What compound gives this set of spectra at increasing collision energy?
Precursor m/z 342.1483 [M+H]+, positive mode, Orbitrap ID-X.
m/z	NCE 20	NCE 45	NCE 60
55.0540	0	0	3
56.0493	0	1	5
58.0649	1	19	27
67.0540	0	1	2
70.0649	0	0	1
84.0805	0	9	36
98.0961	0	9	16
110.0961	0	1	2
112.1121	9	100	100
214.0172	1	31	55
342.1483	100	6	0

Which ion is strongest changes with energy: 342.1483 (C15H24N3O4S+) at the low end, 112.1121 (C7H14N+) at the high end.
Top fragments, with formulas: 214.0172 C8H8NO4S+, 112.1121 C7H14N+, 98.0961 C6H12N+, 84.0805 C5H10N+, 58.0649 C3H8N+. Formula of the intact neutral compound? C15H23N3O4S. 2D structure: CCN1CCCC1CNC(=O)c1cc(S(N)(=O)=O)ccc1OC. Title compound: Levosulpiride.
